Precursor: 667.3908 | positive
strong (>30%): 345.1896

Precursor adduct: [2M+Na]+. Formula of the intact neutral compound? C16H26N4O3. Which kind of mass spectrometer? Bruker timsTOF Pro 2. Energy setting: 40 eV. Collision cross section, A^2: 268.9.
